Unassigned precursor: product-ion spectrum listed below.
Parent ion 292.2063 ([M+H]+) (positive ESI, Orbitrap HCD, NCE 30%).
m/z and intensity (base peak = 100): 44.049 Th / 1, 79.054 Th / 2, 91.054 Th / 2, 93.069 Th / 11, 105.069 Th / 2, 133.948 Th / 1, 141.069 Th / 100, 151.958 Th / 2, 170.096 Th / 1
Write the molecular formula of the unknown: C21H25N. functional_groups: tertiary amine; benzene ring; alkyne. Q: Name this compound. terbinafine. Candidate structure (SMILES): c12ccccc1cccc2CN(C)CC=CC#CC(C)(C)C.
